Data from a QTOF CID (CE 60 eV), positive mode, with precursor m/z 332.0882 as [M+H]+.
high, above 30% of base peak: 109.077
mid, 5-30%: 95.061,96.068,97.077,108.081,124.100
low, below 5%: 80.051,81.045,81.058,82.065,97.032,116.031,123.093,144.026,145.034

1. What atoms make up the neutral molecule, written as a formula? C13H15F2N3O3S
2. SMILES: CCn1nc(C)c(S(=O)(=O)Nc2cc(F)cc(F)c2O)c1C
